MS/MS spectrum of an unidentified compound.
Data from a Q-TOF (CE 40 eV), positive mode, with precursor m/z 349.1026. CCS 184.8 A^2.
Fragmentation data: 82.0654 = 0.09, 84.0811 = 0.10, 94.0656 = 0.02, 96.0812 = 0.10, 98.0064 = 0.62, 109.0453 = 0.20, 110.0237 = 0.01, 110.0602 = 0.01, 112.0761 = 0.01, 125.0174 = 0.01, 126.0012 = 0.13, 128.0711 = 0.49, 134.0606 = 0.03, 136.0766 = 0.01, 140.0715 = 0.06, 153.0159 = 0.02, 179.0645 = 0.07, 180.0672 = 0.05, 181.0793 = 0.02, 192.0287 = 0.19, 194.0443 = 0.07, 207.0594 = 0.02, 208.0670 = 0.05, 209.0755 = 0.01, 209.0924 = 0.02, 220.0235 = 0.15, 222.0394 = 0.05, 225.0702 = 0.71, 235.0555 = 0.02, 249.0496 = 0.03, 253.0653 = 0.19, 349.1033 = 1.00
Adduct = [M+H]+
Neutral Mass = 348.0944
Precursor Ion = C17H18FN2O3S+
Fragments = 128.0711 C6H10NO2+, 109.0453 C7H6F+, 98.0064 C4H4NS+
Diagnostic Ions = 109.0453 = fluorobenzyl
Formula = C17H17FN2O3S
Rdbe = 10
Groups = carboxylic acid; amide; benzene ring; pyrrolidine; thiazole; aryl fluoride
Smiles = CC1(C(=O)O)CCN(C(=O)c2cnc(Cc3ccc(F)cc3)s2)C1
